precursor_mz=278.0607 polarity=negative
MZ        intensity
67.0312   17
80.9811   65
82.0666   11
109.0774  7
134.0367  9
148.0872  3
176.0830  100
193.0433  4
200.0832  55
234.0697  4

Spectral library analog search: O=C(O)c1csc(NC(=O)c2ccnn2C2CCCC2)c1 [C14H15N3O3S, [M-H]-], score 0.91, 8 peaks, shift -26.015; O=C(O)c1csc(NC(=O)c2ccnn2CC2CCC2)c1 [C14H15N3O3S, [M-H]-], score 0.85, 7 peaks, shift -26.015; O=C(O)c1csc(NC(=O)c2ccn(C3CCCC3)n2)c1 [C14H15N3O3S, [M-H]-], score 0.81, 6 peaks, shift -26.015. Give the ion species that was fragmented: [M-H]-. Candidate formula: C12H13N3O3S. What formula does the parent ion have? C12H12N3O3S-. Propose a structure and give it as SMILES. CCCn1nccc1C(=O)Nc1cc(C(=O)O)cs1. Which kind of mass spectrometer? Bruker timsTOF Pro 2. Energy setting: 40 eV. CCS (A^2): 162.3.
